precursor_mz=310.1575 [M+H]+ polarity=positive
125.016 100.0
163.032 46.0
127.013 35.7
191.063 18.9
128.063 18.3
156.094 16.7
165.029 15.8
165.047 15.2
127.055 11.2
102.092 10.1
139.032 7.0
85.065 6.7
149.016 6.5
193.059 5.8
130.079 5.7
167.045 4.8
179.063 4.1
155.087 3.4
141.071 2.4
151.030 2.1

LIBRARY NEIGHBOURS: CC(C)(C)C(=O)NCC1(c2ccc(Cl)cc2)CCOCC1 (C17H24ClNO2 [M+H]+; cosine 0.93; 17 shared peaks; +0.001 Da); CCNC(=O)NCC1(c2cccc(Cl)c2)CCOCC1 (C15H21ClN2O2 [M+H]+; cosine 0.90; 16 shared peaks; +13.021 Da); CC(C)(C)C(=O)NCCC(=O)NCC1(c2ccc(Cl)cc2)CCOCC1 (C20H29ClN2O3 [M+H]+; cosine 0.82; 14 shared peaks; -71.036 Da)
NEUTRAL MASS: 309.1496
CANDIDATE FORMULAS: C17H24ClNO2 (+2.2 ppm), C13H17F2N7 (-3.6 ppm), C10H21ClFN7O (+7.1 ppm); 28 CHNOPSFCl formulas within 10 ppm
FORMULA: C17H24ClNO2
FRAGMENTS: 191.063 C12H12Cl+, 165.047 C10H10Cl+, 163.032 C10H8Cl+, 156.094 C12H12+, 128.063 C10H8+, 127.055 C10H7+, 125.016 C7H6Cl+, 102.092 C5H12NO+
DIAGNOSTIC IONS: 125.016 = chlorobenzyl
SMILES: CC(C)CC(=O)NCC1(c2ccc(Cl)cc2)CCOCC1
NAME: N-{[4-(4-chlorophenyl)oxan-4-yl]methyl}-3-methylbutanamide
INSTRUMENT: Bruker timsTOF Pro 2
COLLISION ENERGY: 40 eV
CCS: 175.3
